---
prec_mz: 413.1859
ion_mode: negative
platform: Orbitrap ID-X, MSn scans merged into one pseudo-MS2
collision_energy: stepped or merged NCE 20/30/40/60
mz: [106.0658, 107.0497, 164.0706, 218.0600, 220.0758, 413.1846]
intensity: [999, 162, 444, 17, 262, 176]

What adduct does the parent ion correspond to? [M-H]-. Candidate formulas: C21H26F4N2O2 (+0.3 ppm), C11H24F6N8O2 (+1.3 ppm), C26H26N2O3 (-2.8 ppm), C20H40Cl2S2 (-4.0 ppm); 58 CHNOPSFCl formulas within 5 ppm. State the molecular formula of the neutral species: C26H26N2O3. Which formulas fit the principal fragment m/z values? 220.0758 C15H10NO-; 164.0706 C9H10NO2-; 106.0658 C7H8N-. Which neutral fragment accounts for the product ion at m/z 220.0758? C11H15NO2. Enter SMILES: COc1ccc(C(CNC(=O)COc2ccccc2C)c2c[nH]c3ccccc23)cc1.
